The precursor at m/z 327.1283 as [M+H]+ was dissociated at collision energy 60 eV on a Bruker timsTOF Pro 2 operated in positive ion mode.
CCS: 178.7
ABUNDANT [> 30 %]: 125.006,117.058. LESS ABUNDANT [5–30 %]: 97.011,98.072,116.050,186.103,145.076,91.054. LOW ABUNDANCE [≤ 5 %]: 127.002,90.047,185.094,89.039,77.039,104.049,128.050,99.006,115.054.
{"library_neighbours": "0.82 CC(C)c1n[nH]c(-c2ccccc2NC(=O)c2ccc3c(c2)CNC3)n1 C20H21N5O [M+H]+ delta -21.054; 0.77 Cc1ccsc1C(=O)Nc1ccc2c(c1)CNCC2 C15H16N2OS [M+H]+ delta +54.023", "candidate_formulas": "C17H18N4OS (+2.7 ppm), C13H26O5S2 (-3.5 ppm), C13H24ClFN2O2S (-6.4 ppm), C10H23N4O4PS (+10.0 ppm); 53 CHNOPSFCl formulas within 10 ppm", "formula": "C17H18N4OS", "precursor_ion": "C17H19N4OS+", "fragments": "125.006 C6H5OS+, 117.058 C8H7N+, 97.011 C5H5S+", "groups": "amide; benzene ring; thiophene", "smiles": "Cc1ccsc1C(=O)NC(c1ccccc1)c1nnc(C)n1C"}
